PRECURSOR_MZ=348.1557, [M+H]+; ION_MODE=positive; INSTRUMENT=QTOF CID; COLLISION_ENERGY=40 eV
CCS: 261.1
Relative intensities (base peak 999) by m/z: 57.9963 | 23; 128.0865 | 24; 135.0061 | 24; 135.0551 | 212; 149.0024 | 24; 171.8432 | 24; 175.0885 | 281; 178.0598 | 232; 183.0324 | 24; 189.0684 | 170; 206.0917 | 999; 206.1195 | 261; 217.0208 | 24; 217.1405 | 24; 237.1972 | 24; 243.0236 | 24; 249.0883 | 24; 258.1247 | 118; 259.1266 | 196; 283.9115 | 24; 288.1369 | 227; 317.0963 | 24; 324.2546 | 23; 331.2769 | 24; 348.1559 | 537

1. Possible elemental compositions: C17H21N3O5 (+0.9 ppm), C13H28F2NO3PS (-3.3 ppm), C18H22FN3OS (+4.8 ppm), C10H26N3O8P (+7.7 ppm), C12H19F2N7O3 (-9.6 ppm); 61 CHNOPSFCl formulas within 10 ppm
2. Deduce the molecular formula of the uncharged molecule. C17H21N3O5
3. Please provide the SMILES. CCn1c(=O)[nH]c2ccc(C(=O)NC3(CC(=O)O)CCOCC3)cc21
